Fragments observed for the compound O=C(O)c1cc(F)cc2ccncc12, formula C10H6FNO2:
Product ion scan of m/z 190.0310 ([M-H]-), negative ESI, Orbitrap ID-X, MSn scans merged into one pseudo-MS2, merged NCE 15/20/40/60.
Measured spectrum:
49.0081 <15%> 73.0082 <3%> 76.0191 <2%> 99.0238 <4%> 120.0256 <2%> 126.0347 <100%> [C9H4N-] 146.0407 <51%> [C9H5FN-] 190.0305 <6%> [C10H5FNO2-]
